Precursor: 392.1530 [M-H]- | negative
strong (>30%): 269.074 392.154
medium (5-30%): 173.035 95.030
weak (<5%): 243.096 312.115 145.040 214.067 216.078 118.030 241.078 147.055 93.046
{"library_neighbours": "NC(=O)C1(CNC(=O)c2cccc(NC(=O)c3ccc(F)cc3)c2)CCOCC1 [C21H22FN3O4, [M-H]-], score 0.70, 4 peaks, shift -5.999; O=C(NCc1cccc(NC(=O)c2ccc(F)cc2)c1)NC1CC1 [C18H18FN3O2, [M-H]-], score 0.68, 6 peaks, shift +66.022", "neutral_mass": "393.1601", "formula": "C21H20FN5O2", "fragments": "269.074 C15H10FN2O2-, 173.035 C9H5N2O2-, 95.030 C6H4F-", "name": "N-{[3-(3-fluorobenzamido)phenyl]methyl}-5H,6H,7H,8H-imidazo[1,5-a]pyrazine-7-carboxamide", "smiles": "O=C(Nc1cccc(CNC(=O)N2CCn3cncc3C2)c1)c1cccc(F)c1", "instrument": "Bruker timsTOF Pro 2", "collision_energy": "20/40/60 eV combined", "ccs": "195.1"}
